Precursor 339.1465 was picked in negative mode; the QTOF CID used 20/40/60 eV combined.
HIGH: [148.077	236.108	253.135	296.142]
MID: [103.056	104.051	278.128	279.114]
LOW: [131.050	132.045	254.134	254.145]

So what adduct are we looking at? [M-H]-
Formula: C18H20N4O3
What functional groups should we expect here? amide; urea; benzene ring
Best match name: N-[carbamoyl(phenyl)methyl]-3-(carbamoylamino)-3-phenylpropanamide
SMILES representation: NC(=O)NC(CC(=O)NC(C(N)=O)c1ccccc1)c1ccccc1
